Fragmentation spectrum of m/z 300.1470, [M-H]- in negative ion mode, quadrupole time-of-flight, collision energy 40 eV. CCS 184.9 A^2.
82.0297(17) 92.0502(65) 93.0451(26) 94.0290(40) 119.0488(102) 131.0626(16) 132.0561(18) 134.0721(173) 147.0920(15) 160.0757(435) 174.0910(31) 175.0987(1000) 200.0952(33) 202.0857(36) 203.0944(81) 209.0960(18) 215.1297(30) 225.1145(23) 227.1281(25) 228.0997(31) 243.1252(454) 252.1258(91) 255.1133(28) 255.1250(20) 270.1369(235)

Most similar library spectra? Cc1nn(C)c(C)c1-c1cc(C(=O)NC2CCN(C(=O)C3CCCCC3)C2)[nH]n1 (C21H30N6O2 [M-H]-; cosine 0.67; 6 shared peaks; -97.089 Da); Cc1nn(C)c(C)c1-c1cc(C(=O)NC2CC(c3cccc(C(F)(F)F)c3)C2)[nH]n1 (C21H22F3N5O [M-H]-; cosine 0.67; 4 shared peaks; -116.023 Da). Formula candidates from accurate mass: C15H19N5O2 (+1.3 ppm), C9H25Cl2N7 (-1.9 ppm), C12H20FN5O3 (-2.5 ppm), C14H23NO6 (+5.8 ppm), C10H25FN3O4P (-8.0 ppm); 23 CHNOPSFCl formulas within 10 ppm. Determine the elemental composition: C15H19N5O2. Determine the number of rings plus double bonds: 9. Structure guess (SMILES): Cc1nn(C)c(C)c1-c1cc(C(=O)NC2C3COCC32)[nH]n1. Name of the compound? 1',3',5'-trimethyl-N-[(1R,5S,6R)-3-oxabicyclo[3.1.0]hexan-6-yl]-1H,1'H-[3,4'-bipyrazole]-5-carboxamide.
